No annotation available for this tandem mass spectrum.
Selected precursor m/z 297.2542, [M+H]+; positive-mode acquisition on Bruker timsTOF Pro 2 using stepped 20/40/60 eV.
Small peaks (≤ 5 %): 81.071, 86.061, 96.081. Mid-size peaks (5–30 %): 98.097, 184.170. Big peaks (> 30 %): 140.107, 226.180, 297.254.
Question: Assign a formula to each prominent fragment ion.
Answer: 226.180 C13H24NO2+, 140.107 C8H14NO+, 98.097 C6H12N+
Question: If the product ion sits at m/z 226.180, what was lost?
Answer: C4H9N
Question: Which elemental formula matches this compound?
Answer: C17H32N2O2
Question: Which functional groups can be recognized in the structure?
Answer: amide; tertiary amine; piperazine
Question: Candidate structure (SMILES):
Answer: CC(=O)N1CCN(CCCCC2CCOCC2)C(C)(C)C1
